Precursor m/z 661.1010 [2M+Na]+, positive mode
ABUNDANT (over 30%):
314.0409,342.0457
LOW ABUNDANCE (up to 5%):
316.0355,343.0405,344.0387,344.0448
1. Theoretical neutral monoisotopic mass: 319.0562
2. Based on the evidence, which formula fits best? C13H13N5OS2
3. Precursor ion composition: C26H26N10NaO2S4+
4. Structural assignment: O=C(Cn1nnc(-c2cccs2)n1)NCCc1cccs1
5. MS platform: Bruker timsTOF Pro 2
6. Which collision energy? 20/40/60 eV combined
